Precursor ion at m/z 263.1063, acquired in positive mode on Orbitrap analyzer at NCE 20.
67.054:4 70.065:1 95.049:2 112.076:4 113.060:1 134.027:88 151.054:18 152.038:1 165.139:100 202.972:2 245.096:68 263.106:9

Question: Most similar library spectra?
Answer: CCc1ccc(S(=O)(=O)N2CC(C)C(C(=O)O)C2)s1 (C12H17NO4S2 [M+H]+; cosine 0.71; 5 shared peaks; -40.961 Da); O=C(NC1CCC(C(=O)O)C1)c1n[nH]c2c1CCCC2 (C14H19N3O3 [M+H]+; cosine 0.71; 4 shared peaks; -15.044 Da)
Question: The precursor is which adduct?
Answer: [M+H]+
Question: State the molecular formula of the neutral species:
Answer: C10H18N2O4S
Question: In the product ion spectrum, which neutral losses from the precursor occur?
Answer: H2O (water) to 245.096
Question: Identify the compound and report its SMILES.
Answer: O=C(O)C1CCC(NS(=O)(=O)N2CCCC2)C1
